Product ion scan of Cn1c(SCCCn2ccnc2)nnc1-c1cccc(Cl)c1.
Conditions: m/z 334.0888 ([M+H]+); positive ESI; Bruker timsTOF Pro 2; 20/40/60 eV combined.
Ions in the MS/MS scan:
- LARGE: 138.0115 165.0223 266.0521
- MEDIUM: 111.0006 141.0491 224.0052 238.0207 334.0899
- SMALL: 102.0347 109.0769 113.0176 152.0269 225.0115 226.0105
Collision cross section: 182.4
